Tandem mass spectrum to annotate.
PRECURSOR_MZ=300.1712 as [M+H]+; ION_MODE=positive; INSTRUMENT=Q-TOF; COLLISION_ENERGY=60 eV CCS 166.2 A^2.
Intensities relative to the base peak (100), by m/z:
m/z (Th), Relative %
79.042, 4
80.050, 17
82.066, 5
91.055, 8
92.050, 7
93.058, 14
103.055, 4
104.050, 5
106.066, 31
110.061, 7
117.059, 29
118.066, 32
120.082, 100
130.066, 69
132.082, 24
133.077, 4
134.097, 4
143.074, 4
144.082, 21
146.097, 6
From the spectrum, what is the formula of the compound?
C17H21N3O2
Structure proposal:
Cc1noc(C)c1CC(=O)N1CCC(c2ccncc2)CC1
